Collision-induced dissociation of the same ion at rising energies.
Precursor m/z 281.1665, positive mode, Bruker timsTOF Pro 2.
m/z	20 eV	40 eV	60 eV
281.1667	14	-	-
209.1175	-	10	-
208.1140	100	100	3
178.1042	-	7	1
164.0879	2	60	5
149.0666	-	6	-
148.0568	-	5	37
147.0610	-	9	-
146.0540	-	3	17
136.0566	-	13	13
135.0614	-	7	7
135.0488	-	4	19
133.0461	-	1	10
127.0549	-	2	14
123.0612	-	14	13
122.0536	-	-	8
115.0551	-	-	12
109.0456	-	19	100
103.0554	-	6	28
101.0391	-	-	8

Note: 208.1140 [C12H15FNO+] is the top peak at low CE, replaced by 109.0456 [C7H6F+] once the energy is high.
adduct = [M+H]+
formula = C15H21FN2O2
smiles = CC(C(=O)N(C)C)N1CCOC(c2cccc(F)c2)C1
